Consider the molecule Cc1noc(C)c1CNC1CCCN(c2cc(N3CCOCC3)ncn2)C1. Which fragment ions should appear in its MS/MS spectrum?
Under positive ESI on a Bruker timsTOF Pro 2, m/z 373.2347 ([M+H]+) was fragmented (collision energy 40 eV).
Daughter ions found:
68.0504, 27 [C4H6N+] | 110.0610, 303 [C6H8NO+] | 193.1089, 99 [C9H13N4O+] | 219.1251, 88 [C11H15N4O+] | 247.1562, 1000 [C13H19N4O+] | 262.1671, 42 [C13H20N5O+] | 264.1828, 249 [C13H22N5O+]
CCS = 190.8
